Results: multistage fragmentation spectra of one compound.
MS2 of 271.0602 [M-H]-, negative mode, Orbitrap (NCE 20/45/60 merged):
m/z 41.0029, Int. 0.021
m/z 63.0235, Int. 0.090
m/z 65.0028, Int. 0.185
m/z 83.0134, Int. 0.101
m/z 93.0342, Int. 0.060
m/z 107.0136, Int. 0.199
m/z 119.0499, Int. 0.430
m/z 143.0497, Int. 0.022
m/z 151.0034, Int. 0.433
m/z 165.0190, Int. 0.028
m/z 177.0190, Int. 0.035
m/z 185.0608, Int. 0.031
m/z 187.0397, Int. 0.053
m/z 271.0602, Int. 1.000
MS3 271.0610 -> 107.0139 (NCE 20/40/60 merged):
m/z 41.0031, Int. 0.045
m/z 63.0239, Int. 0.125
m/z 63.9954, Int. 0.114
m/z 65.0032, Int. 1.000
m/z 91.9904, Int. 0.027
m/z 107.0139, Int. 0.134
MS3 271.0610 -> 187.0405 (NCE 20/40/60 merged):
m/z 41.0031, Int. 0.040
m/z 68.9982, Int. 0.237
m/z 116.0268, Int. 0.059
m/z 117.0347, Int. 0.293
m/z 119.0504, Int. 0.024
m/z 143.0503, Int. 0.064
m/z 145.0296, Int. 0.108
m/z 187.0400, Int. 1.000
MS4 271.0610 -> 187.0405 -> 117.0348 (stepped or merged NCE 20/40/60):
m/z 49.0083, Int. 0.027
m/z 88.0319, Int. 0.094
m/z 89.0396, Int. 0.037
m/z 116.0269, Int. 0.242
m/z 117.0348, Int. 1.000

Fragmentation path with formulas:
C15H11O5- -(C9H8O3)-> C6H3O2-
Neutral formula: C15H12O5. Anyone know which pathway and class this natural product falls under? Shikimates and Phenylpropanoids > Flavonoids > Chalcones. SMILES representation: O=C(C=Cc1ccc(O)cc1)c1c(O)cc(O)cc1O. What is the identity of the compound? naringenin chalcone.
